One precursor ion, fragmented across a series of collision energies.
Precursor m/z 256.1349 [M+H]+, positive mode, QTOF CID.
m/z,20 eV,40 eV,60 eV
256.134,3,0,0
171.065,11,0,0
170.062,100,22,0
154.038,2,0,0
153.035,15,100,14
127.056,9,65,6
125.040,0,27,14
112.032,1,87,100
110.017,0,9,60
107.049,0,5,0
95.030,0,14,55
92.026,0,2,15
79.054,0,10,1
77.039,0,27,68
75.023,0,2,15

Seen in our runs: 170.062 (C8H9FNO2+) tops the low-energy scan, 112.032 (C6H5FO+) tops the high-energy scan.
Fragment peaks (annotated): 170.062 C8H9FNO2+; 153.035 C8H6FO2+; 127.056 C7H8FO+; 125.040 C7H6FO+; 112.032 C6H5FO+; 110.017 C6H3FO+; 95.030 C6H4F+; 92.026 C6H4O+
Identify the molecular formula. C13H18FNO3
Output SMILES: CCC(C)(CO)NC(=O)c1cccc(OC)c1F
